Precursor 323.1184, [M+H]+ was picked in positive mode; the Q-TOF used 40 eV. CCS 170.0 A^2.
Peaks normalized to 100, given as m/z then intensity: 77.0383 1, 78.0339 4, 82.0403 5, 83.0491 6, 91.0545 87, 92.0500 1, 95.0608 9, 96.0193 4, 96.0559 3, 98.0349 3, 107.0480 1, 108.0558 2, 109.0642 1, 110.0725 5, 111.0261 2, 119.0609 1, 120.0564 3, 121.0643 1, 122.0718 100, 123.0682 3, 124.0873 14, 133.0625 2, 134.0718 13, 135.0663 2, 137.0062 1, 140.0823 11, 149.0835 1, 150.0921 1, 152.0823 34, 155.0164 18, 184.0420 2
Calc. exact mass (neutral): 322.1100
Ion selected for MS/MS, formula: C14H19N4O3S+
Molecular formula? C14H18N4O3S
Identify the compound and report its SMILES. Cc1ccccc1S(=O)(=O)NCC1CCOC1c1ncn[nH]1
